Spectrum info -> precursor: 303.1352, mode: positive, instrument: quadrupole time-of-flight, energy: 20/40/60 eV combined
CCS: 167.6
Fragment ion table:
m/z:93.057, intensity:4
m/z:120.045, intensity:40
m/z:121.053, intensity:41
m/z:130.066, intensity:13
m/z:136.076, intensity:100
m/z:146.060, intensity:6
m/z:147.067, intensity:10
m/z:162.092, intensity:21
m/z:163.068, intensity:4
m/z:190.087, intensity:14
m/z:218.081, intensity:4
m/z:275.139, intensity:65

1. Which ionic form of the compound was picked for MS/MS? [M+H-NH3]+
2. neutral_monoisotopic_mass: 319.1532
3. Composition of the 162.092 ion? C10H12NO+
4. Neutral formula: C16H21N3O4
5. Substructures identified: amide; lactam; methoxy; benzene ring
6. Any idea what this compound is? 2-{[1-(2-methoxyphenyl)-5-oxopyrrolidin-3-yl]formamido}-2-methylpropanamide
7. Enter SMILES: COc1ccccc1N1CC(C(=O)NC(C)(C)C(N)=O)CC1=O
